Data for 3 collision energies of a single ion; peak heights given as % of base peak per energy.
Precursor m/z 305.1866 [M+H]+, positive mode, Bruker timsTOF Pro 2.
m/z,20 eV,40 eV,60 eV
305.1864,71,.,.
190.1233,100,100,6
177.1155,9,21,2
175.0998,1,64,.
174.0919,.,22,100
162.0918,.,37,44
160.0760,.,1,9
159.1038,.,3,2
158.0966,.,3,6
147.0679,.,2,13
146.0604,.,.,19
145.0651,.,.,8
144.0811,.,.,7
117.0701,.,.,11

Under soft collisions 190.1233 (C12H16NO+) leads; under hard collisions 174.0919 (C11H12NO+) leads.
Question: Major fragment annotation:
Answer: 190.1233 C12H16NO+, 177.1155 C11H15NO+, 175.0998 C11H13NO+, 174.0919 C11H12NO+, 162.0918 C10H12NO+, 147.0679 C9H9NO+, 146.0604 C9H8NO+, 117.0701 C9H9+
Question: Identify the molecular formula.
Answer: C17H24N2O3
Question: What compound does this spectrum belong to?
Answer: 2-(8-methoxy-5-methyl-1,2,3,4-tetrahydroquinolin-1-yl)-1-(morpholin-4-yl)ethan-1-one
Question: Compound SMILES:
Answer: COc1ccc(C)c2c1N(CC(=O)N1CCOCC1)CCC2
